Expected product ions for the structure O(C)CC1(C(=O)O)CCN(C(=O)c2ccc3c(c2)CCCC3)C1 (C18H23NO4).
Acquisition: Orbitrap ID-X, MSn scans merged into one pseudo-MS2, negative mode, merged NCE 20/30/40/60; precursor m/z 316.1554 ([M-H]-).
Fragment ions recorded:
(41.9983, 3.3%) CNO-; (80.0505, 13.7%) C5H6N-; (174.0924, 3.9%) C11H12NO-; (240.1392, 100.0%) C16H18NO-; (272.1655, 18.0%) C17H22NO2-; (316.1553, 29.0%) C18H22NO4-.
